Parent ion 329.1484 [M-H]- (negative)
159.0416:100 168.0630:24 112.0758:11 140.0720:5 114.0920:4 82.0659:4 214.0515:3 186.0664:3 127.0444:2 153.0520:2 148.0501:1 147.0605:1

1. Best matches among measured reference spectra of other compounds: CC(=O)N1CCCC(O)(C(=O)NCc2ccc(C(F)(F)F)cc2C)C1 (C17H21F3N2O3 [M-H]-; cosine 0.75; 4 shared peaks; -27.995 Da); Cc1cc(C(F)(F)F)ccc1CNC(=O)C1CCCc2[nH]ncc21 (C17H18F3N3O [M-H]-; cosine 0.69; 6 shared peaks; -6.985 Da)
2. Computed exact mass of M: 330.1555
3. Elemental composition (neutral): C16H21F3N2O2
4. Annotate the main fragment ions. 168.0630 C9H8F2N-; 159.0416 C8H6F3-; 140.0720 C7H10NO2-; 114.0920 C6H12NO-; 112.0758 C6H10NO-; 82.0659 C5H8N-
5. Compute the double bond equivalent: 6
6. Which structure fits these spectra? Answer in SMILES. Cc1cc(C(F)(F)F)ccc1CNC(=O)NC1CCC(CO)C1
7. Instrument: Bruker timsTOF Pro 2
8. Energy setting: 40 eV
9. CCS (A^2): 178.0
